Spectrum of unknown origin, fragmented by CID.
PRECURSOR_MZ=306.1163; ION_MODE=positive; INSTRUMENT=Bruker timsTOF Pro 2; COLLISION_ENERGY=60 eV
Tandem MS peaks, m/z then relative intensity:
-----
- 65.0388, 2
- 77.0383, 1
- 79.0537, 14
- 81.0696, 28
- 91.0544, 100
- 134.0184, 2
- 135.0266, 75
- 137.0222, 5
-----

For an [M+H]+ ion, the uncharged species has mass 306.1163 - 1.0073 = 305.1090 Da.
38 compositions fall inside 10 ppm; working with C16H19NO3S (+1.5 ppm; RDBE 8).
Fragment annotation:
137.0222 C7H5O3+, loss of C9H15NS
135.0266 C8H7S+, loss of C8H13NO3
91.0544 C7H7+, loss of C9H13NO3S; benzyl/tropylium
81.0696 C6H9+, loss of C10H11NO3S
79.0537 C6H7+, loss of C10H13NO3S
Here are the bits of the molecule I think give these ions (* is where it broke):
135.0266 *C1CSc2ccccc21
81.0696 *C1CCC(*)CC1
The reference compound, O=C(O)C1CCC(NC(=O)C2CSc3ccccc32)CC1, has the formula C16H19NO3S.
FYI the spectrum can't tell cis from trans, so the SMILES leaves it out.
